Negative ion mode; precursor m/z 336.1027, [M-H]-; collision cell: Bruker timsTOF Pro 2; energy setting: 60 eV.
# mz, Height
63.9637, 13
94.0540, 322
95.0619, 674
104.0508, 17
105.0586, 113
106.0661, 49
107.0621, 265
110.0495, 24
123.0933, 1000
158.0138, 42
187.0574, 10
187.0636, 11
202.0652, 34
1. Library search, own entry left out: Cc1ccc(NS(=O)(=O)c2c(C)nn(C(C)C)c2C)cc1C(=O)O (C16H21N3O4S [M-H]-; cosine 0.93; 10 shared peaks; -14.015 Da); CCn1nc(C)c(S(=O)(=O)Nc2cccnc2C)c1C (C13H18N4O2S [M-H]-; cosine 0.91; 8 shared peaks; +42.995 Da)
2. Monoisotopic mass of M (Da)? 337.1096
3. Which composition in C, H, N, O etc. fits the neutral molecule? C15H19N3O4S
4. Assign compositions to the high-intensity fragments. 123.0933 C7H11N2-; 107.0621 C6H7N2-; 105.0586 C7H7N-; 95.0619 C5H7N2-; 94.0540 C5H6N2-
5. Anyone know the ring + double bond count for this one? 8
6. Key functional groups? carboxylic acid; aniline nitrogen; sulfonamide; benzene ring; pyrazole
7. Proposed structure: c1(NS(=O)(=O)c2c(C)nn(CC)c2C)ccc(C)c(C(=O)O)c1
8. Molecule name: 5-(1-ethyl-3,5-dimethyl-1H-pyrazole-4-sulfonamido)-2-methylbenzoic acid
